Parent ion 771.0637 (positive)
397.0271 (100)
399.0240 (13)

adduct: [2M+Na]+
neutral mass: 374.0371
formula: C15H13F3N2O2S2
instrument: Bruker timsTOF Pro 2
collision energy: 20/40/60 eV combined
ccs: 253.2
